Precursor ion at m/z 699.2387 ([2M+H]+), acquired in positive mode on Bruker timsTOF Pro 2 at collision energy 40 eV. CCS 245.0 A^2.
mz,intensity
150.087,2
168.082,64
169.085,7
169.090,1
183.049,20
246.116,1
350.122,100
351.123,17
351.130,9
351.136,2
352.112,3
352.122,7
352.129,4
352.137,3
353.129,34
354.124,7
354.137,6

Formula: C18H20FNO3S
Fragments: 350.122 C18H21FNO3S+, 168.082 C9H11FNO+
Name: 2-(3-fluorophenyl)-N-[1-(4-methanesulfonylphenyl)ethyl]-N-methylacetamide
Smiles: CC(c1ccc(S(C)(=O)=O)cc1)N(C)C(=O)Cc1cccc(F)c1
